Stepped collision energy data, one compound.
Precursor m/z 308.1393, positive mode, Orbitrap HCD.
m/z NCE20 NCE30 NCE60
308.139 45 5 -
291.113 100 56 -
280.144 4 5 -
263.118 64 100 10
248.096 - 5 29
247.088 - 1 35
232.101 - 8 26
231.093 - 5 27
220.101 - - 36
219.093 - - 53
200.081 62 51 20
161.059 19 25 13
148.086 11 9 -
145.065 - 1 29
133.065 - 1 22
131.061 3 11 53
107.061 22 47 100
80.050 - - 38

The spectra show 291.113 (C18H15N2O2+) as the strongest signal at low energy, with 107.061 (C6H7N2+) taking its place at high energy.
{"adduct": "[M+H]+", "formula": "C18H17N3O2", "class": "Organoheterocyclic compounds > Benzodiazepines", "smiles": "C12=C(CNC1=O)Nc1ccccc1NC2c1ccc(OC)cc1"}
